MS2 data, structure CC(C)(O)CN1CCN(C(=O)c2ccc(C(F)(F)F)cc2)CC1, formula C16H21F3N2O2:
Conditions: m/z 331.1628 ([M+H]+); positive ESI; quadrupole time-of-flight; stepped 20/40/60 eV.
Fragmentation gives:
mz: 98.097, int: 2 C6H12N+ | mz: 145.027, int: 75 C7H4F3+ | mz: 173.022, int: 100 C8H4F3O+ | mz: 216.064, int: 4 C10H9F3NO+ | mz: 242.080, int: 38 C12H11F3NO+ | mz: 270.111, int: 17 C14H15F3NO+ | mz: 313.153, int: 86 C16H20F3N2O+ | mz: 331.163, int: 75 C16H22F3N2O2+
CCS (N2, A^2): 180.8
